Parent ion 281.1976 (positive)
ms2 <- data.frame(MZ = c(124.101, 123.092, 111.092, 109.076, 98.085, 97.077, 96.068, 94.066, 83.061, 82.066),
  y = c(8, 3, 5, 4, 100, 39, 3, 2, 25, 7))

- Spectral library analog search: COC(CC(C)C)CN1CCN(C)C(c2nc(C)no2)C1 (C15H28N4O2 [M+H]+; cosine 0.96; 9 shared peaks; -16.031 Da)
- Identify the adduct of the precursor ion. [M+H]+
- Mass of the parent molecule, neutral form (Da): 280.1899
- Based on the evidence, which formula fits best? C14H24N4O2
- Looking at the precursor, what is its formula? C14H25N4O2+
- Product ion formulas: 98.085 C5H10N2+, 97.077 C5H9N2+, 83.061 C4H7N2+
- Annotated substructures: tertiary amine, piperazine
- Can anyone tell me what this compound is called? 1-methyl-2-(3-methyl-1,2,4-oxadiazol-5-yl)-4-[(oxan-2-yl)methyl]piperazine
- Enter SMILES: Cc1noc(C2CN(CC3CCCCO3)CCN2C)n1
- Instrument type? Bruker timsTOF Pro 2
- CE: 60 eV
- Collision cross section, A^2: 168.7
